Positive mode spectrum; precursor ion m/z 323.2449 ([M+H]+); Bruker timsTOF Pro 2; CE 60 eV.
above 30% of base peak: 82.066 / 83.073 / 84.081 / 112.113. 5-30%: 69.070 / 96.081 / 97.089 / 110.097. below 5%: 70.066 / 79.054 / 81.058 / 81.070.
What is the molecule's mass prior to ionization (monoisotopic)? 322.2369
Formula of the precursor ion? C17H31N4O2+
Assign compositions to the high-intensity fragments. 112.113 C7H14N+; 96.081 C6H10N+; 84.081 C5H10N+; 83.073 C5H9N+; 82.066 C5H8N+
Assignment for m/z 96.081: C6H10N+
For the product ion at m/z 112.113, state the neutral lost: C10H17N3O2
Which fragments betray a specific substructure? 84.081 = tetrahydropyridinium (piperidine type)
Top-ranked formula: C17H30N4O2
Equivalents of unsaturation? 5
Moieties: amide; tertiary amine; piperidine
Report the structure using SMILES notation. CC1CN(C)CCC1N(C)C(=O)CCc1nc(C(C)(C)C)no1
